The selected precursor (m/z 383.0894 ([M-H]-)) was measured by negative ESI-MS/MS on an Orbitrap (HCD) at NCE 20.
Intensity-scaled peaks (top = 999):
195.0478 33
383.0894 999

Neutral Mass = 384.0966
Formula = C20H20N2O2S2
Rdbe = 12
Smiles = O=S(=O)(NCc1cccnc1-c1cccs1)c1ccc2c(c1)CCCC2
